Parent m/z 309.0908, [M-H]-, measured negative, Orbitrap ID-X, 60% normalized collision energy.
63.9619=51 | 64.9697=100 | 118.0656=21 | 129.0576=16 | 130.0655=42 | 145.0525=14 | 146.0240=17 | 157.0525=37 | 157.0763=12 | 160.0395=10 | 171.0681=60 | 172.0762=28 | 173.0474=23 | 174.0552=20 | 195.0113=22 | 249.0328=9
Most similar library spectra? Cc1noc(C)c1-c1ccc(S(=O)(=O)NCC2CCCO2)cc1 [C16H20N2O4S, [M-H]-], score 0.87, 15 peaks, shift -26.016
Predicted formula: C14H18N2O4S
Name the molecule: 4-(3,5-DIMETHYL-1,2-OXAZOL-4-YL)-N-(2-METHOXYETHYL)BENZENE-1-SULFONAMIDE
Best-matching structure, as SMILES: COCCNS(=O)(=O)c1ccc(-c2c(C)noc2C)cc1
